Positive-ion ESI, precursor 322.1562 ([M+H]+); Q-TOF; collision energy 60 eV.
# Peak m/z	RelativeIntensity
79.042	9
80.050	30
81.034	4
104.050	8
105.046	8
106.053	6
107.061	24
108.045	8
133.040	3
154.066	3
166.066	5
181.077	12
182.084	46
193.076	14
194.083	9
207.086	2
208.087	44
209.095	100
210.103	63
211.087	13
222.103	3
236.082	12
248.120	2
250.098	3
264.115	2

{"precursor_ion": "C19H20N3O2+", "formula": "C19H19N3O2", "rdbe": "12", "smiles": "O=C(Nc1ccc2[nH]c(-c3ccccc3)nc2c1)C1CCOCC1"}
